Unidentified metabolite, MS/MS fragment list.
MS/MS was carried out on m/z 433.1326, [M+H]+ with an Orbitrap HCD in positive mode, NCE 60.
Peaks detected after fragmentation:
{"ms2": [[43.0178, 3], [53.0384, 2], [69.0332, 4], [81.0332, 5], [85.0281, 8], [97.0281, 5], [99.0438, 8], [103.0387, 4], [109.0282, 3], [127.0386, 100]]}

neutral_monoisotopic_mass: 432.1268
Deduce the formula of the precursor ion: C18H25O12+
What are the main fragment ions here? 127.0386 C6H7O3+; 103.0387 C4H7O3+; 99.0438 C5H7O2+; 97.0281 C5H5O2+; 85.0281 C4H5O2+; 81.0332 C5H5O+; 69.0332 C4H5O+; 43.0178 C2H3O+
Which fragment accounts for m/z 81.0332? C5H5O+
Anyone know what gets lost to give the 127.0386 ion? C12H18O9
So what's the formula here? C18H24O12
From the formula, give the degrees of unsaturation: 7
Which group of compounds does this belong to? Lipids and lipid-like molecules > Saccharolipids
Groups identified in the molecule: carboxylic acid; ester; alcohol; glycoside
Molecular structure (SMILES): Cc1occc(=O)c1OC1OC(COC(=O)CC(C)(O)CC(=O)O)C(O)C(O)C1O
Name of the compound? Licoagroside B
Family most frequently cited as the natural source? Fabaceae
